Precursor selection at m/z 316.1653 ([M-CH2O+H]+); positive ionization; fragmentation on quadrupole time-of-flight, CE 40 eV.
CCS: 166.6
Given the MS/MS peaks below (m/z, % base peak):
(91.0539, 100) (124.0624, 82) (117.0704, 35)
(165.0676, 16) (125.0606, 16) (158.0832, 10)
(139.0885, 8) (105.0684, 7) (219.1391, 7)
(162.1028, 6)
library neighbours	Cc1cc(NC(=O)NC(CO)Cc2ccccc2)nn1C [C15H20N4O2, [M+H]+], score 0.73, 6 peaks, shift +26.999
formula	C18H23N3O4
smiles	NC(=O)C1CCN(C(=O)NCC2(c3ccc4c(c3)OCO4)CC2)CC1
name	N1-{[1-(1,3-dioxaindan-5-yl)cyclopropyl]methyl}piperidine-1,4-dicarboxamide
